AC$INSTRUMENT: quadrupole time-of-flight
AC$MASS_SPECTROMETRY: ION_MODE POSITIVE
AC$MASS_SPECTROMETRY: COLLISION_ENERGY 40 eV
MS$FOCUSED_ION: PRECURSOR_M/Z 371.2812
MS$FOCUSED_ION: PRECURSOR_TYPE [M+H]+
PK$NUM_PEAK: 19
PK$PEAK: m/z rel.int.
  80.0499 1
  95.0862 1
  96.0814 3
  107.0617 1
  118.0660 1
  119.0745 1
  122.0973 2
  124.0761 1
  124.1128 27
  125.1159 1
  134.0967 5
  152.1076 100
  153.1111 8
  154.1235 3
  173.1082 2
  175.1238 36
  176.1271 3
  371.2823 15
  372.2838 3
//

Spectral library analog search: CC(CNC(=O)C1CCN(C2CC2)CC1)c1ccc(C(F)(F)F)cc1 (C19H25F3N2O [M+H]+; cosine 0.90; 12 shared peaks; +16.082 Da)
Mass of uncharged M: 370.2733
Which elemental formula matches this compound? C22H34N4O
Which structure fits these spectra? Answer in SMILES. CCN(CC1CCN(c2ccccn2)CC1)C(=O)C1CCN(C2CC2)CC1
Any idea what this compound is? 1-cyclopropyl-N-ethyl-N-{[1-(pyridin-2-yl)piperidin-4-yl]methyl}piperidine-4-carboxamide
